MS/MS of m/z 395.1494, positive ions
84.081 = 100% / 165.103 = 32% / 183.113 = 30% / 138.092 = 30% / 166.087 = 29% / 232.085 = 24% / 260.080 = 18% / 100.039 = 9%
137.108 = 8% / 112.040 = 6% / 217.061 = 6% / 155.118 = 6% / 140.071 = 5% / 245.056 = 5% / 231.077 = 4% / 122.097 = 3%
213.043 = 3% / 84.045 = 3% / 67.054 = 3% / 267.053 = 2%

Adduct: [M+H]+
Candidate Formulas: C13H20F2N6O6 (+2.2 ppm), C18H23ClN4O4 (+3.4 ppm), C12H23F4N4O4P (+7.2 ppm), C21H21F3O4 (+7.4 ppm), C18H26Cl2F2N2O (+7.9 ppm); 145 CHNOPSFCl formulas within 10 ppm
Formula: C18H23ClN4O4
Name: 1-(3-aminopiperidin-1-yl)-3-[3-(3-chloro-4,5-dimethoxyphenyl)-1,2,4-oxadiazol-5-yl]propan-1-one
Smiles: C1C(N)CCCN1C(=O)CCc1nc(-c2cc(Cl)c(OC)c(OC)c2)no1
Instrument: Bruker timsTOF Pro 2
Collision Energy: 40 eV
Ccs: 188.9
